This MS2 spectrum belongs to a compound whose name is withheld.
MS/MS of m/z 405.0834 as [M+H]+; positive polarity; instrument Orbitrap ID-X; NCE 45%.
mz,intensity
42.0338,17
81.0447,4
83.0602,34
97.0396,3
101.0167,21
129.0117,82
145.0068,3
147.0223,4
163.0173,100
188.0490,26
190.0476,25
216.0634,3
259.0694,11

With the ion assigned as [M+H]+, the free molecule has mass 405.0834 - 1.0073 = 404.0761.
Accurate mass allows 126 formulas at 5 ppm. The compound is C15H15F3N4O4S (-1.2 ppm, 9 rings plus double bonds).
Interpretation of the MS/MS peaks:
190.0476 C8H7F3NO+, loss of C7H9N3O3S
188.0490 C6H10N3O2S+, loss of C9H6F3NO2
163.0173 C4H7N2O3S+, loss of C11H9F3N2O
129.0117 C4H5N2OS+, loss of C11H11F3N2O3
101.0167 C3H5N2S+, loss of C12H11F3N2O4
83.0602 C4H7N2+, loss of C11H9F3N2O4S
42.0338 C2H4N+, loss of C13H12F3N3O4S
The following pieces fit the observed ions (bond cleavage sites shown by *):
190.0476 *CN(*)c1cccc(OC(F)(F)F)c1
188.0490 *CC(*)NS(=O)(=O)c1cn(C)cn1
163.0173 *N1CCC(NS(*)(=O)=O)C1=O
83.0602 *c1cn(C)cn1
We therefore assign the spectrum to Cn1cnc(S(=O)(=O)NC2CCN(c3cccc(OC(F)(F)F)c3)C2=O)c1, a compound of formula C15H15F3N4O4S.
